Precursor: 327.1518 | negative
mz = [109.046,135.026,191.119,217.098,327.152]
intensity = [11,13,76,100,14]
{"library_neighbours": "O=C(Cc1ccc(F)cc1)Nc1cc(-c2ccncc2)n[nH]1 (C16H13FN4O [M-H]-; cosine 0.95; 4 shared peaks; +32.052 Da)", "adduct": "[M-H]-", "neutral_mass": "328.1587", "candidate_formulas": "C19H21FN2O2 (+1.1 ppm), C11H28N4O3S2 (-3.7 ppm), C19H24N2OS (-5.7 ppm); 41 CHNOPSFCl formulas within 10 ppm", "formula": "C19H21FN2O2", "rdbe": "10", "smiles": "CCc1ccc(CNC(=O)CNC(=O)Cc2cccc(F)c2)cc1", "instrument": "Bruker timsTOF Pro 2", "collision_energy": "20 eV", "ccs": "182.8"}
